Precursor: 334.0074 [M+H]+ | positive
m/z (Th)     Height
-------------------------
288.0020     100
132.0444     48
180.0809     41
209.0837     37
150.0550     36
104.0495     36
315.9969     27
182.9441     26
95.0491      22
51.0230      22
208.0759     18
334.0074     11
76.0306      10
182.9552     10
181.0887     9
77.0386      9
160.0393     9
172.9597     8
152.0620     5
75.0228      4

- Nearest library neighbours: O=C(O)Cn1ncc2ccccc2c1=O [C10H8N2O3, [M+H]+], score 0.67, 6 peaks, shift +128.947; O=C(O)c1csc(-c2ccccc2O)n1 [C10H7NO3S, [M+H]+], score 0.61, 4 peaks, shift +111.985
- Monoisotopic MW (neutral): 333.0001
- Identify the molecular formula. C15H12BrNO3
- Is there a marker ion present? 77.0386 = phenyl
- What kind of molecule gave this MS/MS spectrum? Benzene and substituted derivatives / Benzophenones
- What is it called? Bromfenac
- SMILES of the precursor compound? Nc1c(CC(=O)O)cccc1C(=O)c1ccc(Br)cc1
- Which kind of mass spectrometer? Orbitrap ID-X, MSn scans merged into one pseudo-MS2
- CE: NCE 20/30/40/60 merged
